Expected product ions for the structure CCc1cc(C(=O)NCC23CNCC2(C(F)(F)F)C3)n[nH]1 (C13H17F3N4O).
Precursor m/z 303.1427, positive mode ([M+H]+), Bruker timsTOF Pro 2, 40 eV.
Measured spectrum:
94.0661 5
95.0737 4
97.0457 5
115.0363 3
123.0560 100 C6H7N2O+
124.0378 3 C4H5F3N+
136.0377 3 C5H5F3N+
144.0629 15
162.0530 3 C7H7F3N+
164.0689 56 C7H9F3N+
